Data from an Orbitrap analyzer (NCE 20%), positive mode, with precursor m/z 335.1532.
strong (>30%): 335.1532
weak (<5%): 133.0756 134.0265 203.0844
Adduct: [M+H]+
Formula: C16H22N4O2S
Fragments: 203.0844 C8H15N2O2S+, 134.0265 C4H8NO2S+
Rdbe: 8
Smiles: Cc1nc2ccccc2n1C1CCN(S(=O)(=O)N2CCCC2)C1
